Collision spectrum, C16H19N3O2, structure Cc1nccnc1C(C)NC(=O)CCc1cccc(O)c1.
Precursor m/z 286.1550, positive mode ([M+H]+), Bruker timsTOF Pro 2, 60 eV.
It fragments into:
above 30% of base peak: 77.039 [C6H5+] 93.045 [C5H5N2+] 107.050 [C7H7O+] 119.061 [C7H7N2+] 121.075 [C7H9N2+]. 5-30%: 80.050 [C5H6N+] 91.055 [C7H7+] 93.071 [C7H9+] 94.066 103.055 [C8H7+] 106.053 [C6H6N2+]. below 5%: 78.035 [C5H4N+] 79.056 [C6H7+] 81.046 [C4H5N2+] 95.062 [C5H7N2+].
